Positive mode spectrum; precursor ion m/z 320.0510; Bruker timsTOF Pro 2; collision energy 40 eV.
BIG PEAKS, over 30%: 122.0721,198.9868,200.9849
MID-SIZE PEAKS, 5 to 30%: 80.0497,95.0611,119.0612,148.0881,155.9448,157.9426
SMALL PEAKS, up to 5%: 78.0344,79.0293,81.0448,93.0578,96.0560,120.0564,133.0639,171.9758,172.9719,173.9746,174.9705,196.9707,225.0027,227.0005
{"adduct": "[M+H]+", "neutral_mass": "319.0433", "precursor_ion": "C13H15BrN5+", "fragments": "198.9868 C7H8BrN2+; 155.9448 C5H3BrN+; 148.0881 C8H10N3+; 122.0721 C6H8N3+; 119.0612 C7H7N2+; 96.0560 C4H6N3+; 80.0497 C5H6N+; 79.0293 C4H3N2+", "formula": "C13H14BrN5", "rdbe": "9", "groups": "pyridine, piperazine, pyrimidine, aryl bromide", "name": "2-[4-(5-bromopyridin-2-yl)piperazin-1-yl]pyrimidine", "smiles": "Brc1ccc(N2CCN(c3ncccn3)CC2)nc1"}
